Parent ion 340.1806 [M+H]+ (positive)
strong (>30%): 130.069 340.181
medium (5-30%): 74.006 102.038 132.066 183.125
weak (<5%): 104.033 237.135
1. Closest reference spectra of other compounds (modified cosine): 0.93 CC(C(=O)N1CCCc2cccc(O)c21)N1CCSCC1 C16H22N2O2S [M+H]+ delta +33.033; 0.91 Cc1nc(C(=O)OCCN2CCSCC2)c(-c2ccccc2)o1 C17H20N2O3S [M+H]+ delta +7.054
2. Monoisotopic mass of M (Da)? 339.1729
3. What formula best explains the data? C15H25N5O2S
4. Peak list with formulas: 237.135 C11H17N4O2+, 183.125 C8H15N4O+, 130.069 C6H12NS+, 102.038 C4H8NS+, 74.006 C2H4NS+
5. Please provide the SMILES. CCn1cnnc1C1CN(C(=O)C(C)N2CCSCC2)CCO1
6. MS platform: Bruker timsTOF Pro 2
7. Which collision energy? stepped 20/40/60 eV
8. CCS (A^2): 173.1
